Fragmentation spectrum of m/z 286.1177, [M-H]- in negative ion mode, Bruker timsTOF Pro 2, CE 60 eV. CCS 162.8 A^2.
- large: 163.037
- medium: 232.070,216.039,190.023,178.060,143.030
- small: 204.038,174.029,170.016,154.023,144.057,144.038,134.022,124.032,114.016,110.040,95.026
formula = C13H16F3N3O
name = N-[1,4-dimethyl-3-(trifluoromethyl)-1H-pyrazol-5-yl]cyclohex-3-ene-1-carboxamide
smiles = Cc1c(C(F)(F)F)nn(C)c1NC(=O)C1CC=CCC1
